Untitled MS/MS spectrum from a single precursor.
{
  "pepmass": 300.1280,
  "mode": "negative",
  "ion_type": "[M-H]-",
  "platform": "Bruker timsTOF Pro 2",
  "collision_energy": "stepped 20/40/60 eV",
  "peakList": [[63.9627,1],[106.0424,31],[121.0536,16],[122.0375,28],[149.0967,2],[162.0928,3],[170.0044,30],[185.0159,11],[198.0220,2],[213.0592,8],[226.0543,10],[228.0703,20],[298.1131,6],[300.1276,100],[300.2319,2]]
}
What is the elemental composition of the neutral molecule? C14H23NO4S
Which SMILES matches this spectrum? C(CC)Oc1ccc(S(=O)(=O)NC(CC)CO)cc1C
